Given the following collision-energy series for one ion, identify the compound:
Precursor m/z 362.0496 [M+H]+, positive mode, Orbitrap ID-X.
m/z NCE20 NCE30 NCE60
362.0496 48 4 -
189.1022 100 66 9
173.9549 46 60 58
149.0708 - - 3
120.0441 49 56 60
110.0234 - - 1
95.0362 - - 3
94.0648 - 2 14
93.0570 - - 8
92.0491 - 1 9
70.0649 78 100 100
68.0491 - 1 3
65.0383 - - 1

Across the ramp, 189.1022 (C11H13N2O+) is the base peak at the low end and 70.0649 (C4H8N+) at the high end.
1. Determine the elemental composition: C16H16BrN3O2
2. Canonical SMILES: O=C(Cc1cccnc1)N1CCC(Oc2ccncc2Br)C1
